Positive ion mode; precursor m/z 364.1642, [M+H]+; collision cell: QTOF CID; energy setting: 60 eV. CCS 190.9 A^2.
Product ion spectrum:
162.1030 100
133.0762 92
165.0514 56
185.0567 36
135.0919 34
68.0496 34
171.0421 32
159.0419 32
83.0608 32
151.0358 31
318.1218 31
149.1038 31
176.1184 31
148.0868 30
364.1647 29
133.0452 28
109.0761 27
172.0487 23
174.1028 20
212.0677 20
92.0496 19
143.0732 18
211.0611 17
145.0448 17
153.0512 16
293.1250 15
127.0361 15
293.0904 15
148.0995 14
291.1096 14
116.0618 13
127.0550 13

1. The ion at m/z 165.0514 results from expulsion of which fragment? C9H14FN3O
2. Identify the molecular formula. C19H20F3N3O
3. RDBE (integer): 10
4. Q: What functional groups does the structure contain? aniline nitrogen; benzene ring; morpholine; pyrimidine; trifluoromethyl
5. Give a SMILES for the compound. C1(c2nc(C)cc(N3CCOC(c4ccc(C(F)(F)F)cc4)C3)n2)CC1
